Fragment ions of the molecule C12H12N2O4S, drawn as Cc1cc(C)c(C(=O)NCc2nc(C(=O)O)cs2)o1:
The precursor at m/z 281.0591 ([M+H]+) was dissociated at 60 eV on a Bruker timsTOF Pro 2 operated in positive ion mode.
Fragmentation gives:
65.039 62
67.055 131
77.039 77
95.049 28
123.045 999
Ion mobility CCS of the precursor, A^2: 161.7
